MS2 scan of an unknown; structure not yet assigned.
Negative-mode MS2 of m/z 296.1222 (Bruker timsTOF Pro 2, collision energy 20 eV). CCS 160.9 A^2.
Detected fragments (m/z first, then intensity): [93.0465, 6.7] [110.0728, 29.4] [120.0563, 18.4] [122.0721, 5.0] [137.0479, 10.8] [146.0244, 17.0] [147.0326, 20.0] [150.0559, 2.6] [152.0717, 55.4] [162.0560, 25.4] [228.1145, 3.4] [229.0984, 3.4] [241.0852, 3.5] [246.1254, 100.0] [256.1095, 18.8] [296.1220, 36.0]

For [M-H]- the neutral molecule weighs 296.1222 + 1.0073 = 297.1295.
Note: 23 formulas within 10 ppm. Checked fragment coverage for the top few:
C7H17F2N9S -0.3 ppm, 90%
C14H17F2N3O2 +2.0 ppm, 93%
C9H18ClF2N7 +4.9 ppm, 87%
Coverage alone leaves C14H17F2N3O2 and C7H17F2N9S tied. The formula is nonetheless C14H17F2N3O2 (+2.0 ppm, RDBE 7).
Working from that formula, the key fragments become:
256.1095 C14H14N3O2-, loss of F2H2
246.1254 C13H16N3O2-, loss of CF2
241.0852 C13H11N3O2-, loss of CH5F2
162.0560 C9H8NO2-, loss of C5H8F2N2
152.0717 C8H10NO2-, loss of C6H6F2N2
122.0721 C6H8N3-, loss of C8H8F2O2
110.0728 C5H8N3-, loss of C9H8F2O2
Compound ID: {[2-(difluoromethoxy)-5-methoxyphenyl]methyl}[1-(1H-imidazol-2-yl)ethyl]amine; molecular formula C14H17F2N3O2; SMILES COc1ccc(OC(F)F)c(CNC(C)c2ncc[nH]2)c1
